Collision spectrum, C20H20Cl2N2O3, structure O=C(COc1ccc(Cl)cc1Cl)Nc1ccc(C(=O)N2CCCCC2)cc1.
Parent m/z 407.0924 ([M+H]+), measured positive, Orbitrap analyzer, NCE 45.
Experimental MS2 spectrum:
Peak      mz        height
=============================
1         69.0698   10
2         84.0807   3
3         105.0572  3
4         112.0756  11
5         120.0444  9
6         121.0283  4
7         132.0443  2
8         133.0522  10
9         146.0236  2
10        160.0393  31
11        161.0471  10
12        203.1306  5
13        204.1258  7
14        245.1286  100
15        322.0033  44
16        407.0921  6
